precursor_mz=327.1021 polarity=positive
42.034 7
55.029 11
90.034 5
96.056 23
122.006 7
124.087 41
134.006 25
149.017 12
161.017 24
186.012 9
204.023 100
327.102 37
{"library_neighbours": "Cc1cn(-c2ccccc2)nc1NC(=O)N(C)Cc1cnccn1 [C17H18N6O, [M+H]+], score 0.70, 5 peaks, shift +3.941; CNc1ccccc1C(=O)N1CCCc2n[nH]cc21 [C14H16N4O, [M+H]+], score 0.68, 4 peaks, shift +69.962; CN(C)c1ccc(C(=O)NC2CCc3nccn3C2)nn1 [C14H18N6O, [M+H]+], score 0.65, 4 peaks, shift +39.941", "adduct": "[M+H]+", "formula": "C15H14N6OS", "fragments": "204.023 C9H6N3OS+, 186.012 C9H4N3S+, 124.087 C6H10N3+, 96.056 C4H6N3+", "rdbe": "12", "smiles": "O=c1c2sc3ncccc3c2ncn1Cc1nn(CC)nc1C", "instrument": "Orbitrap ID-X, MSn scans merged into one pseudo-MS2", "collision_energy": "stepped or merged NCE 20/40/45/60"}
